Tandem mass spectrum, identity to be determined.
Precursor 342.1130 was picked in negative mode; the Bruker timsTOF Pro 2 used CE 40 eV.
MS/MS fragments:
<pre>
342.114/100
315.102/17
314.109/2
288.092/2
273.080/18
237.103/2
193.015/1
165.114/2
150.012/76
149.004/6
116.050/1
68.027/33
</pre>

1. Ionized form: [M-H]-
2. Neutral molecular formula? C17H18ClN5O
3. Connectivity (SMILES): O=C(c1[nH]c2ccccc2c1Cl)N1CCC(Cn2cncn2)CC1
